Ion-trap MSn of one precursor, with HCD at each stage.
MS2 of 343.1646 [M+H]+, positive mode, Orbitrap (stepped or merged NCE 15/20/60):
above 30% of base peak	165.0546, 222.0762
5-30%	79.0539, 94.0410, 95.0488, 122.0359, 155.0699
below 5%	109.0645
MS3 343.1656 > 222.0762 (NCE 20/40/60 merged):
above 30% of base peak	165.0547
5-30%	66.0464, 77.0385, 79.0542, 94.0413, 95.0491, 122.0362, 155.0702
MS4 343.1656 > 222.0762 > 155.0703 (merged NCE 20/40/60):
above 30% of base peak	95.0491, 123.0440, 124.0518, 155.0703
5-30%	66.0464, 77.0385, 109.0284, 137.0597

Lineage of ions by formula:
C19H23N2O4+ -(C8H11N)-> C11H12NO4+
formula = C19H22N2O4
smiles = COc1ccc(C(=O)NCC(=O)Nc2cc(C)cc(C)c2)cc1OC
